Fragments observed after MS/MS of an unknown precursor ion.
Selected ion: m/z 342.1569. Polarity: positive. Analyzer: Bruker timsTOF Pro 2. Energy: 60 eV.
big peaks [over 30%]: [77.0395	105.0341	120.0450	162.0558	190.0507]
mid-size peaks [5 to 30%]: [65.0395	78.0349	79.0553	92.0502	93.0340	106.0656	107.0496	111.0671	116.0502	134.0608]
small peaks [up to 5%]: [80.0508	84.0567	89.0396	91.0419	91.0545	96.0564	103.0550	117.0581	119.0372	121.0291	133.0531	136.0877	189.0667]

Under [M+H]+, neutral M equals 342.1569 - 1.0073 = 341.1496 Da.
Formula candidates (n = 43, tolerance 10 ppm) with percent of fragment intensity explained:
C14H20FN5O4 -0.9 ppm, 100%
C15H24N3O4P -2.4 ppm, 100%
C17H19N5O3 +2.4 ppm, 100%
Result: C17H19N5O3 (+2.4 ppm, RDBE 11). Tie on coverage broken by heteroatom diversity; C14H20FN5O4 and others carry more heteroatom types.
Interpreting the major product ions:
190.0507 C10H8NO3+, loss of C7H12N4
162.0558 C9H8NO2+, loss of C8H12N4O
120.0450 C7H6NO+, loss of C10H14N4O2
105.0341 C7H5O+, loss of C10H15N5O2; benzoyl
77.0395 C6H5+, loss of C11H15N5O3; phenyl
Fragment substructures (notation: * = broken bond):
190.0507 *C(=O)c1ccc2c(c1)N(C)C(=O)CO2
162.0558 *c1ccc2c(c1)N(C)C(=O)CO2
It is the C17H19N5O3 compound drawn as Cc1nnc(CNC(=O)c2ccc3c(c2)N(C)C(=O)CO3)n1C1CC1.
